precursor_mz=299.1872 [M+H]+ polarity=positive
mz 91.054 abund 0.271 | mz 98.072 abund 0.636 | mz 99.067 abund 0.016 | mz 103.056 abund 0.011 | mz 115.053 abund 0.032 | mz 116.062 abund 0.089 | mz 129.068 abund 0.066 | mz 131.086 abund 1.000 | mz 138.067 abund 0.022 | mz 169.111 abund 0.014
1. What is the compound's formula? C17H22N4O
2. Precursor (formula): C17H23N4O+
3. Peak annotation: 131.086 C10H11+; 129.068 C10H9+; 116.062 C9H8+; 98.072 C4H8N3+; 91.054 C7H7+
4. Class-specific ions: 91.054 = benzyl/tropylium
5. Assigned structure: c1ccc2c(c1)CCCC2n1ncc(C)c1NC(=O)CNC
6. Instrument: Bruker timsTOF Pro 2
7. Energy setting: 40 eV
8. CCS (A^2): 171.6
